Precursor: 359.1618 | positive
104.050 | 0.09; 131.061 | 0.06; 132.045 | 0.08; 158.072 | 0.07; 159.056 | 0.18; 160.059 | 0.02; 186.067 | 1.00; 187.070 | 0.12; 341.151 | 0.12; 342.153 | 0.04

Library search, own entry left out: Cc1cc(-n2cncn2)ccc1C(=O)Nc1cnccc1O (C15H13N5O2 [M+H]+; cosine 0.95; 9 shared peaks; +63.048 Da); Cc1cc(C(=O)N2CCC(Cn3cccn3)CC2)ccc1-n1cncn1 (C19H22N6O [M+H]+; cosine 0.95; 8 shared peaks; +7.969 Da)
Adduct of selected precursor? [M+H]+
What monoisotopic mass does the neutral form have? 358.1542
Formula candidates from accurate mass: C12H20ClFN10 (+0.1 ppm), C20H18N6O (+0.9 ppm), C14H25F3N2O3S (+2.0 ppm); 74 CHNOPSFCl formulas within 10 ppm
Give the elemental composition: C20H18N6O
Main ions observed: 341.151 C20H17N6+, 186.067 C10H8N3O+, 158.072 C9H8N3+, 132.045 C8H6NO+, 104.050 C7H6N+
Give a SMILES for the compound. Cc1c[nH]c(-c2ccccc2NC(=O)c2ccc(-n3cncn3)c(C)c2)n1
Identified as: 3-methyl-N-[2-(4-methyl-1H-imidazol-2-yl)phenyl]-4-(1H-1,2,4-triazol-1-yl)benzamide
Instrument: Bruker timsTOF Pro 2
Energy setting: 40 eV
CCS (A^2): 194.1
